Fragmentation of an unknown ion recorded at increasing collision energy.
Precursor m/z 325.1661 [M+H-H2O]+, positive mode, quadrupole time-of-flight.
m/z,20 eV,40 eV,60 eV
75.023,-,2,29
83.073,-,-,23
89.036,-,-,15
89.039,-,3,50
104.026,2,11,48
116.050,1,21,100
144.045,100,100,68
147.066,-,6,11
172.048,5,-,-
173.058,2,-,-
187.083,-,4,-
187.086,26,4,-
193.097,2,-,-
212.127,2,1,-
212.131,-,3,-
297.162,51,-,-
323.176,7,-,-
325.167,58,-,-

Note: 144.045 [C9H6NO+] is the top peak at low CE, replaced by 116.050 [C8H6N+] once the energy is high.
Assigned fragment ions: 144.045 C9H6NO+; 116.050 C8H6N+; 89.039 C7H5+; 83.073 C5H9N+; 75.023 C6H3+
Write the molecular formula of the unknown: C18H22N4O3
Propose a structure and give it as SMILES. C1CN(C(=O)c2ccc(-n3ccnn3)cc2)C(C2CCCC2O)CO1
